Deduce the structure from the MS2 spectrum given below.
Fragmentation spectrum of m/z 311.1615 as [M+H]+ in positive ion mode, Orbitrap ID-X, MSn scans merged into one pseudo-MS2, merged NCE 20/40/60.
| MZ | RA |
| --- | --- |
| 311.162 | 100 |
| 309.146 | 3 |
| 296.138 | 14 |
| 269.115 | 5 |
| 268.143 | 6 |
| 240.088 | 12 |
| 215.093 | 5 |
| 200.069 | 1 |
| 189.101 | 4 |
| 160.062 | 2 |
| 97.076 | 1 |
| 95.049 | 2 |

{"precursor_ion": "C16H19N6O+", "formula": "C16H18N6O", "groups": "methoxy, aniline nitrogen, benzene ring, pyrrolidine, pyrazole, pyrimidine", "smiles": "COc1ccc(Nc2nc(N3CCCC3)nc3[nH]ncc23)cc1"}
